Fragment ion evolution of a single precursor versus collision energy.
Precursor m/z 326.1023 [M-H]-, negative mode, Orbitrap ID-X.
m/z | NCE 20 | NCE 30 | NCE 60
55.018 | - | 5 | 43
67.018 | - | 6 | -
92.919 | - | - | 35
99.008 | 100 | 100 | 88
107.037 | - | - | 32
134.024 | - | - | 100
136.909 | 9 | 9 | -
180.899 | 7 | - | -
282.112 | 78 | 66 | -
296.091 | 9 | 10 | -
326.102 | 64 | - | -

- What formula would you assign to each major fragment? 282.112 C17H16NO3-; 99.008 C4H3O3-
- Deduce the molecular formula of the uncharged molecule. C18H17NO5
- What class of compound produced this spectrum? Benzene and substituted derivatives / Diphenylethers
- Canonical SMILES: COc1ccccc1Oc1ccc(N2CC(C(=O)O)CC2=O)cc1
- Annotated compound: 1-[4-(2-methoxyphenoxy)phenyl]-5-oxopyrrolidine-3-carboxylic acid
